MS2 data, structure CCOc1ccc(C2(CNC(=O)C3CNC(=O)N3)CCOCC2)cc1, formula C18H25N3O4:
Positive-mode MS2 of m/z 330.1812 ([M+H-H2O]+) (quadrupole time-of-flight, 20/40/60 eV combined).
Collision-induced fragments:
strong (>30%): 135.0810 [C9H11O+] 168.1138 [C8H14N3O+] 330.1819 [C18H24N3O3+] 139.0871 [C7H11N2O+]
medium (5-30%): 105.0704 [C8H9+] 120.0573 [C6H6N3+] 77.0389 [C6H5+] 103.0546 [C8H7+]
Ion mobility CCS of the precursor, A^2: 175.0
